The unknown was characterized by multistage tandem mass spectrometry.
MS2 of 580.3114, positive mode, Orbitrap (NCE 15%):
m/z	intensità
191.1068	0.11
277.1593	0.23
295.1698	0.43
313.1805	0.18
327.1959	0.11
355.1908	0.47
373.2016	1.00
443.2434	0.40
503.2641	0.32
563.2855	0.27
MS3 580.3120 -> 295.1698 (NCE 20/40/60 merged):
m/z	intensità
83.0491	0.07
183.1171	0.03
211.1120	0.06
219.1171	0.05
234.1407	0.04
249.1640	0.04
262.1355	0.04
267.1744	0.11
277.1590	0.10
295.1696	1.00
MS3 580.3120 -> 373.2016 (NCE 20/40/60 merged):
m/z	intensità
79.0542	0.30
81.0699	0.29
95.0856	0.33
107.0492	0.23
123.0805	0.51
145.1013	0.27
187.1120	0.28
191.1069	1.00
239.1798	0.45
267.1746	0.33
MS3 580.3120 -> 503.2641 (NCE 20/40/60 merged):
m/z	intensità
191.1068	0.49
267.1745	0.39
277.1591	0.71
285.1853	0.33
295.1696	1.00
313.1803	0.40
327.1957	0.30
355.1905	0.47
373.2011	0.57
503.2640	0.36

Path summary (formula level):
C30H46NO10+ -(C8H17NO5)-> C22H29O5+
C30H46NO10+ -(C2H7NO2)-> C28H39O8+
1. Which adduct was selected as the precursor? [M+NH4]+
2. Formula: C30H42O10
3. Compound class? Lipids and lipid-like molecules > Prenol lipids > Diterpenoids
4. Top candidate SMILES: CCCC(=O)OC1C(C)CC2(OC(C)=O)C(=O)C3(C)C4CC(C)(C)C(OC(C)=O)C4C(=O)C3(C)C(OC(C)=O)C12
